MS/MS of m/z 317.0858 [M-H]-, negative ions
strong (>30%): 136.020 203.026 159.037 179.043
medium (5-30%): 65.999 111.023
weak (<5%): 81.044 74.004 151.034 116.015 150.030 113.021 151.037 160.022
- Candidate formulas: C15H12F2N4O2 (+0.8 ppm), C8H23N4O3PS2 (-5.8 ppm), C10H15FN6O3S (+6.4 ppm), C9H15ClN8O3 (-7.8 ppm), C15H17F3O2S (+9.2 ppm); 69 CHNOPSFCl formulas within 10 ppm
- Neutral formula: C15H12F2N4O2
- Detected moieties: ester; benzene ring; pyrazole; aryl fluoride
- Best-matching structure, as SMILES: O=C(OCCc1cn[nH]c1)c1c[nH]nc1-c1c(F)cccc1F
- MS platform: Bruker timsTOF Pro 2
- CE: 60 eV
- Collision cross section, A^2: 169.0
